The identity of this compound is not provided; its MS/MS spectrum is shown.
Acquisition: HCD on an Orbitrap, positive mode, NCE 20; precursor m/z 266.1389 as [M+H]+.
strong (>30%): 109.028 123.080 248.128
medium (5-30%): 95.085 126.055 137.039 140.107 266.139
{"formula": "C14H19NO4", "smiles": "Cc1occc1C(=O)NC1CCCCCC1C(=O)O"}
